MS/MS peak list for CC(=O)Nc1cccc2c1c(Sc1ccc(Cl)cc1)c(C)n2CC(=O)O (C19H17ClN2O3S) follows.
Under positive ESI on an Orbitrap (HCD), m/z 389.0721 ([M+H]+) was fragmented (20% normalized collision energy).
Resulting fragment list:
Low abundance, <5%: 204.089 [C11H12N2O2+], 235.054 [C11H11N2O2S+]
Less abundant, 5-30%: 347.062 [C17H16ClN2O2S+]
Abundant, >30%: 246.100 [C13H14N2O3+]
